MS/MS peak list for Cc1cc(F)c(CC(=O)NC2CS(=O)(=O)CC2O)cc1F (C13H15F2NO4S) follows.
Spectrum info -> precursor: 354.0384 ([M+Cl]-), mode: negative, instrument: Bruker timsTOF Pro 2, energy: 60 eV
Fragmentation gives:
63.962 7 O2S-
78.986 26 CH3O2S-
101.039 14 C8H5-
141.052 100 C8H7F2-
163.056 4 C10H8FO-
